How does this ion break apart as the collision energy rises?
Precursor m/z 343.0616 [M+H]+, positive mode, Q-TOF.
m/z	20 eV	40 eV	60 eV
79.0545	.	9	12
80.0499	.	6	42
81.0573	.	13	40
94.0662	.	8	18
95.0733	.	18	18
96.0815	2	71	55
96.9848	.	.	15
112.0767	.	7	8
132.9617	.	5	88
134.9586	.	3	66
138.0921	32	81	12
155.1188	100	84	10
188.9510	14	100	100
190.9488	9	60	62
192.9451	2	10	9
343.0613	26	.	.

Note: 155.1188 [C8H15N2O+] is the top peak at low CE, replaced by 188.9510 [C7H3Cl2O2+] once the energy is high.
FRAGMENTS	188.9510 C7H3Cl2O2+, 155.1188 C8H15N2O+, 138.0921 C8H12NO+, 132.9617 C5H3Cl2+, 96.9848 C5H2Cl+, 96.0815 C6H10N+, 95.0733 C6H9N+, 94.0662 C6H8N+
FORMULA	C15H16Cl2N2O3
SMILES	Cc1noc(C)c1CC(C)NC(=O)c1c(O)cc(Cl)cc1Cl
